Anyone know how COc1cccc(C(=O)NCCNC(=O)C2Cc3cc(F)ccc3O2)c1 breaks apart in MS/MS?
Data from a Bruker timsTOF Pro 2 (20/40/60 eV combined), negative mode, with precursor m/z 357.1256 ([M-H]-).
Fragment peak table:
m/z 107.051 intensidad 4
m/z 135.026 intensidad 9
m/z 137.041 intensidad 97
m/z 150.056 intensidad 2
m/z 162.037 intensidad 17
m/z 193.099 intensidad 49
m/z 357.126 intensidad 100
Ion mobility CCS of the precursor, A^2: 181.8
